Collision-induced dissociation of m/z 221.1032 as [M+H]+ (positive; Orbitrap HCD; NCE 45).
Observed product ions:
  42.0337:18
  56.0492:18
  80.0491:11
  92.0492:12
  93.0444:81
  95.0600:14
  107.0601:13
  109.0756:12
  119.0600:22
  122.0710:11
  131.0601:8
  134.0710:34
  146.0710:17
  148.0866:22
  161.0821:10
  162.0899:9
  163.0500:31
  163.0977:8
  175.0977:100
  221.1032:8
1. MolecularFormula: C10H12N4O2
2. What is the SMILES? Cc1nn(C)cc1-c1ccn(CC(=O)O)n1
